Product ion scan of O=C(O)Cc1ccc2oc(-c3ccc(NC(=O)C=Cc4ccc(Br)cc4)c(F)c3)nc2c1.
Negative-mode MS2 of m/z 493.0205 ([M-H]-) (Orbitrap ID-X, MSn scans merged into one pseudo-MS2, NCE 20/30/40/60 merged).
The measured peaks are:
```
78.918(100) "Br-",
248.059(3) "C15H8N2O2-",
249.066(5) "C15H9N2O2-",
293.056(4) "C16H9N2O4-",
322.981(6),
429.023(11) "C23H14BrN2O2-",
473.013(40) "C24H14BrN2O4-",
493.019(33) "C24H15BrFN2O4-"
```
